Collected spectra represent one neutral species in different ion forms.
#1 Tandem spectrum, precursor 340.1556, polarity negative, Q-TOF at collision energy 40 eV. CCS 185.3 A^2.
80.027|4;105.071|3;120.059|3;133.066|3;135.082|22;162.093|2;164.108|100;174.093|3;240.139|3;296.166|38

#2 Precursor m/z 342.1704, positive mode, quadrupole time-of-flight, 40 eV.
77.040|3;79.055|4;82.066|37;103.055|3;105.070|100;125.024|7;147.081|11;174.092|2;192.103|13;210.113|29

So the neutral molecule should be 341.1629 from 340.1556 as [M-H]-; 341.1631 from 342.1704 as [M+H]+.
{"formula": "C20H23NO4", "fragments": "from the [M-H]- precursor, 296.166 C19H22NO2-, 164.108 C10H14NO-, 135.082 C9H11O-, 133.066 C9H9O-, 80.027 C5H4O-", "smiles": "CC(C(=O)N1CCC(Cc2occc2C(=O)O)CC1)c1ccccc1", "name": "2-{[1-(2-phenylpropanoyl)piperidin-4-yl]methyl}furan-3-carboxylic acid"}
